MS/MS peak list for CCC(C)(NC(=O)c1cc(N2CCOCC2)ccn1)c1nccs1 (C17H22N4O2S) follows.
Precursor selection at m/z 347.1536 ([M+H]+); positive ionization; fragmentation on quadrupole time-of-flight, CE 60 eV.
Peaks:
86.0060 10 C3H4NS+
92.0498 12
98.0063 100
99.0139 49
100.0212 8
107.0677 9
112.0219 24 C5H6NS+
124.0219 18 C6H6NS+
125.0298 63 C6H7NS+
135.0916 8 C8H11N2+
140.0534 94 C7H10NS+
163.0872 100 C9H11N2O+
